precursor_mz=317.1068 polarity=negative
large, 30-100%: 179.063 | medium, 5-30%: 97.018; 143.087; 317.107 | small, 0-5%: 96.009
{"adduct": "[M-H]-", "formula": "C17H19ClN2O2", "fragments": "179.063 C11H12Cl-, 143.087 C11H11-", "rdbe": "9", "smiles": "C1(C(=O)NCc2cc(C)no2)(c2ccc(Cl)cc2)CCCC1", "instrument": "Bruker timsTOF Pro 2", "collision_energy": "20 eV", "ccs": "176.8"}
